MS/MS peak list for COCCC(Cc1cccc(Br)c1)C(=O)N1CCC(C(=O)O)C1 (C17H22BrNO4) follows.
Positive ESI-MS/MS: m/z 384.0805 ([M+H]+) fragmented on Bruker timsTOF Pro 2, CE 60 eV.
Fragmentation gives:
strong (>30%): 129.071 130.079 182.082
medium (5-30%): 115.055 128.063 142.051 154.088 168.965 208.997
weak (<5%): 70.068 96.045 98.061 114.056 127.055 138.092 236.992
Collision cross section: 177.1
